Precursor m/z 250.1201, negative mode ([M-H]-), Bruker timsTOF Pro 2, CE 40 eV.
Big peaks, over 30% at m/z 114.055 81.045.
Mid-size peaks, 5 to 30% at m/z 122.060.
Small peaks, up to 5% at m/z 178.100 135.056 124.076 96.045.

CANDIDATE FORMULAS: C12H17N3O3 (+1.5 ppm), C7H18ClN7O (+4.9 ppm), C11H22ClNO3 (-5.8 ppm), C12H20ClF2N (+8.5 ppm), C12H17F4N (-9.3 ppm); 9 CHNOPSFCl formulas within 10 ppm
FORMULA: C12H17N3O3
GROUPS: carboxylic acid, amide, pyrrolidine, pyrazole
SMILES: C1CC(C(=O)O)N(C(=O)CCn2cc(C)cn2)C1
